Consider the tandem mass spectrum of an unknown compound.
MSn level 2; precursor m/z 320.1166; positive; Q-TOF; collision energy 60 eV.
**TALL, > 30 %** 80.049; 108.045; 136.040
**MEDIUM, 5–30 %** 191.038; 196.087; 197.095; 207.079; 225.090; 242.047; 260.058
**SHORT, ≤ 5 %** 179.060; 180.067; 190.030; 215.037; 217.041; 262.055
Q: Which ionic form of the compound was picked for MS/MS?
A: [M+H]+
Q: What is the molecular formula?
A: C16H18ClN3O2
Q: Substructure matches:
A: amide; aniline nitrogen; benzene ring; pyridine; aryl chloride
Q: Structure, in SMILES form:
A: Cc1ccc(C(=O)Nc2cccc(Cl)c2NC(C)C)c(=O)[nH]1
